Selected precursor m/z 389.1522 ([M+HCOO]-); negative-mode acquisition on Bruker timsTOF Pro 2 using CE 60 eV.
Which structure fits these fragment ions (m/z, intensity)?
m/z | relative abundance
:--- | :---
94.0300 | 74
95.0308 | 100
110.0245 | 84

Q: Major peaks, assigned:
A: 110.0245 C5H4NO2-; 95.0308 C6H4F-; 94.0300 C5H4NO-
Q: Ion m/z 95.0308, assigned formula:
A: C6H4F-
Q: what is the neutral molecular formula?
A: C19H21FN2O3
Q: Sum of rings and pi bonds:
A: 10
Q: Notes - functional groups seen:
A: amide, benzene ring, furan, aryl fluoride
Q: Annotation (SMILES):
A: CC(NC(=O)c1ccoc1)C(=O)NC(c1ccc(F)cc1)C1CCC1
